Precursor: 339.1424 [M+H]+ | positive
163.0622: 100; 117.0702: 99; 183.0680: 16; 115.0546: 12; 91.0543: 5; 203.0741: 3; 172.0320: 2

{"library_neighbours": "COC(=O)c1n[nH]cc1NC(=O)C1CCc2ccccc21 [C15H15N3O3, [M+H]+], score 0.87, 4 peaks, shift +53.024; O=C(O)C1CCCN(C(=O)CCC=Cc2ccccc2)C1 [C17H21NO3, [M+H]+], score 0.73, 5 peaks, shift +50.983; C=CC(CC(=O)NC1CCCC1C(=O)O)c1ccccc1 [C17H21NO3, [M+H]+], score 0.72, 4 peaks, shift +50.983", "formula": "C16H17F3N4O", "fragments": "183.0680 C7H8FN4O+; 163.0622 C7H7N4O+; 117.0702 C9H9+; 115.0546 C9H7+; 91.0543 C7H7+", "diagnostic_ions": "91.0543 = benzyl/tropylium", "groups": "urea, benzene ring, pyrazole, trifluoromethyl", "smiles": "CN(C(=O)Nc1cn(C)nc1C(F)(F)F)C1CCc2ccccc21", "name": "3-(2,3-dihydro-1H-inden-1-yl)-3-methyl-1-[1-methyl-3-(trifluoromethyl)-1H-pyrazol-4-yl]urea", "instrument": "Bruker timsTOF Pro 2", "collision_energy": "40 eV", "ccs": "170.0"}
